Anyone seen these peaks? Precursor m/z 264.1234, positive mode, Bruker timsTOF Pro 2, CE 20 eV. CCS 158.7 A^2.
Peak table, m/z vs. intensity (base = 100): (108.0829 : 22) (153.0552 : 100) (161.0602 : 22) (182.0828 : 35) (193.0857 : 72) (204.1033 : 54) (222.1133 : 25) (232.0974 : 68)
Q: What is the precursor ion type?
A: [M+H-H2O]+
Q: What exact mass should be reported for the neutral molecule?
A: 281.1263
Q: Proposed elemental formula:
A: C14H19NO5
Q: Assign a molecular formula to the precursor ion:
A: C14H18NO4+
Q: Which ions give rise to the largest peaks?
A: 232.0974 C13H14NO3+, 193.0857 C11H13O3+, 153.0552 C8H9O3+
Q: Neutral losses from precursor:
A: CH4O (methanol) to 232.0974
Q: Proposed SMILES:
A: COC(=O)c1cc(CN(C)C(=O)C2(CO)CC2)oc1C
